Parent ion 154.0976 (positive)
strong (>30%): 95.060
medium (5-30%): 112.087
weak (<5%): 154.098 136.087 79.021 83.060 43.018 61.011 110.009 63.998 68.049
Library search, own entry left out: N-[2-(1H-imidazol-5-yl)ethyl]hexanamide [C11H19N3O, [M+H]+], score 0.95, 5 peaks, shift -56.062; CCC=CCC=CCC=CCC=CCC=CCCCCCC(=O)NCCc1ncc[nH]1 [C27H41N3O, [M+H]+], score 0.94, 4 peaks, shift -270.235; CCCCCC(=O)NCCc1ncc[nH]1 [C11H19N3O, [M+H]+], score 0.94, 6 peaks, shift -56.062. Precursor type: [M+H]+. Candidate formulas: C7H11N3O (+0.7 ppm). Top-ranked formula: C7H11N3O. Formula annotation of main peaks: 136.087 C7H10N3+; 112.087 C5H10N3+; 95.060 C5H7N2+. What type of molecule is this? Carboxylic acids and derivatives / Carboxylic acid derivatives. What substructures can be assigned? amide, imidazole. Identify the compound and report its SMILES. CC(=O)NCCc1cnc[nH]1. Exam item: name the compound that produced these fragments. N-Acetylhistamine. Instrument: Orbitrap ID-X. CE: NCE 30.
